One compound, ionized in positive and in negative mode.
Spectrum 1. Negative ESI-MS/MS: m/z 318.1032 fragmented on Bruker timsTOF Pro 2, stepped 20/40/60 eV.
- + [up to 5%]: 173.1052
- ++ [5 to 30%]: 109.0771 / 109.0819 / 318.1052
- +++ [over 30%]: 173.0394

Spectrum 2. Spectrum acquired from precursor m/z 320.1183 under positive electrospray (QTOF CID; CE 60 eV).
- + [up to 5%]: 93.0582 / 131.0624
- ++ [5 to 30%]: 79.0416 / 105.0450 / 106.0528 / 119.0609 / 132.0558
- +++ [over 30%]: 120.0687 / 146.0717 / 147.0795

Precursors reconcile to 319.1105 from 318.1032 as [M-H]-, 319.1110 from 320.1183 as [M+H]+.
FORMULA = C14H17N5O2S
FRAGMENTS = from the [M+H]+ precursor, 146.0717 C8H8N3+, 132.0558 C7H6N3+, 119.0609 C7H7N2+, 93.0582 C6H7N+, 79.0416 C5H5N+
SMILES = Cc1nc2cc(NS(=O)(=O)c3cn(C(C)C)cn3)ccc2[nH]1
